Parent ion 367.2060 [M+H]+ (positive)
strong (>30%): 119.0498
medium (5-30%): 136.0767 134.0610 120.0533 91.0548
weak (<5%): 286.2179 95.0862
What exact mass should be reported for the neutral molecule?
366.1977
Q: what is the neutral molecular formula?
C19H30N2O3S
Precursor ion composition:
C19H31N2O3S+
Hydrogen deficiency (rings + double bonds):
6
Q: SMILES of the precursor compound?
CC(C)(C)C1CCC(CNC(=O)c2cccc(CS(N)(=O)=O)c2)CC1
Which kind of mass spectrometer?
Bruker timsTOF Pro 2
Collision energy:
40 eV
Collision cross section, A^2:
200.6
